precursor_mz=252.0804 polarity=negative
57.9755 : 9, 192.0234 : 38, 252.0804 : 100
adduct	[M-H]-
neutral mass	253.0885
formula	C11H15N3O2S
fragments	192.0234 C8H6N3OS-
smiles	CC(C)OCCn1c(=S)[nH]c(=O)c2[nH]ccc21
name	Verdiperstat
instrument	Orbitrap ID-X
collision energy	20% (normalized)
